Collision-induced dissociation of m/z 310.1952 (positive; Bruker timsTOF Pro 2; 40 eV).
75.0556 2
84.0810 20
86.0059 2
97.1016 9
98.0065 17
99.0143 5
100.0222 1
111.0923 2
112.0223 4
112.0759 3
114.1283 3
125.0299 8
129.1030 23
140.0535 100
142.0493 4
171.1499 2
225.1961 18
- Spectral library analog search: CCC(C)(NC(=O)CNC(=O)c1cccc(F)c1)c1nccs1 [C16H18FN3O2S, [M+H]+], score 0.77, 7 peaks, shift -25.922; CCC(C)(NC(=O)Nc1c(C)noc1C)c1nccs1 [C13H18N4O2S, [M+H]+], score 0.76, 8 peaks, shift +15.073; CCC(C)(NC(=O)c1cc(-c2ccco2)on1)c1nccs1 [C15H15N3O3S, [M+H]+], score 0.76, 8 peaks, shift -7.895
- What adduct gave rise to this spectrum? [M+H]+
- Neutral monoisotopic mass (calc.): 309.1875
- Formula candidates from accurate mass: C16H27N3OS (+1.4 ppm), C14H32NO2PS (-3.9 ppm), C9H24FN9S (+6.4 ppm); 16 CHNOPSFCl formulas within 10 ppm
- Identify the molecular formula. C16H27N3OS
- The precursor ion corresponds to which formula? C16H28N3OS+
- Assign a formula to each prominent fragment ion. 140.0535 C7H10NS+; 129.1030 C6H13N2O+; 84.0810 C5H10N+
- Any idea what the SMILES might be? CCC(C)(NCC(=O)NC1CCCCC1C)c1nccs1
